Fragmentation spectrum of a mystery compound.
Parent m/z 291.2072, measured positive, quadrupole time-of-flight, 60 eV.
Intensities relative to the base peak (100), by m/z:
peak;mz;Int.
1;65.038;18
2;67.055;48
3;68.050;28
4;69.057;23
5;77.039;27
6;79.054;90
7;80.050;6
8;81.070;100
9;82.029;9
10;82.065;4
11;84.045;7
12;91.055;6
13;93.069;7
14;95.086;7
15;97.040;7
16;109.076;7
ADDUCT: [M+H]+
NEUTRAL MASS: 290.1994
PRECURSOR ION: C17H27N2O2+
FRAGMENTS: 82.029 C4H4NO+, 81.070 C6H9+, 79.054 C6H7+, 77.039 C6H5+, 69.057 C4H7N+, 68.050 C4H6N+, 67.055 C5H7+, 65.038 C5H5+
FORMULA: C17H26N2O2
RDBE: 6
GROUPS: amide; alcohol; nitrile; pyrrolidine
SMILES: N#CCC1(O)CCN(C(=O)CC(C2CCC2)C2CCC2)C1
